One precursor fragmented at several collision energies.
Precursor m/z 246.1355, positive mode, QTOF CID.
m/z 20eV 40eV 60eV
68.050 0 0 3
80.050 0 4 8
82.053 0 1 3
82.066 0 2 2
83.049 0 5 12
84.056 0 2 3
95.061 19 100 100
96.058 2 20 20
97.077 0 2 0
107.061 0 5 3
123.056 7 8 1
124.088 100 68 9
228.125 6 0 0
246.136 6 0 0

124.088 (C6H10N3+) is most intense at low collision energy but is overtaken by 95.061 (C5H7N2+) at high collision energy.
Ion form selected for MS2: [M+H]+
Annotated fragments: 124.088 C6H10N3+; 96.058 C4H6N3+; 95.061 C5H7N2+
From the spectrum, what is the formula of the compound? C12H15N5O
Which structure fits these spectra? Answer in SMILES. [nH]1nc(C2CC2)cc1NC(=O)Cc1ccn(C)n1
Exam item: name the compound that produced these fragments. N-(3-cyclopropyl-1H-pyrazol-5-yl)-2-(1-methyl-1H-pyrazol-3-yl)acetamide
